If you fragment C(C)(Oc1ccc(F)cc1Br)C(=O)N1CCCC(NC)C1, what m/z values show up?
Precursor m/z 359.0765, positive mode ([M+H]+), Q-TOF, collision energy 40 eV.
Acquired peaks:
abundant (30-100%): 216.966 [C8H7BrFO+] 84.081 [C5H10N+] 138.049 [C8H7FO+]
less abundant (5-30%): 139.100 [C8H13NO+] 83.074 [C5H9N+] 126.092 [C7H12NO+] 110.097 [C7H12N+] 82.066 [C5H8N+] 111.105 [C7H13N+] 96.081 [C6H10N+] 68.050 [C4H6N+]
